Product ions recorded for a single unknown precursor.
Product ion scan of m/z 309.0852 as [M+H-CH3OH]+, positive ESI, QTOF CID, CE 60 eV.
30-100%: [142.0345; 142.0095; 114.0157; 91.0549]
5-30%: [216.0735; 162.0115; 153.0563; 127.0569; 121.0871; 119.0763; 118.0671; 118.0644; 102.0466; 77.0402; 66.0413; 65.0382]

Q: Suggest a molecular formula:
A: C16H15F3N2O3
Q: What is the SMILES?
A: COCc1ccc(CNC(=O)c2ccc(C(F)(F)F)c(=O)[nH]2)cc1
Q: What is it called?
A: N-{[4-(methoxymethyl)phenyl]methyl}-6-oxo-5-(trifluoromethyl)-1,6-dihydropyridine-2-carboxamide
